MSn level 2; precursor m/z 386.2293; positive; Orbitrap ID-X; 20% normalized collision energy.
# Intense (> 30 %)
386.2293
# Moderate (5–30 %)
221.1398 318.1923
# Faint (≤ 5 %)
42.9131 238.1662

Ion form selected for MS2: [M+H]+. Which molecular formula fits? C19H27N7O2. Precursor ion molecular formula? C19H28N7O2+. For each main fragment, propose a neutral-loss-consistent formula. 318.1923 C16H24N5O2+, 221.1398 C11H17N4O+. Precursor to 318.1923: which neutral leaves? C3H4N2. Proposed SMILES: CN(C)c1cc(N2CC(O)CC2CNC(=O)C2CC(n3ccnc3)C2)ncn1.
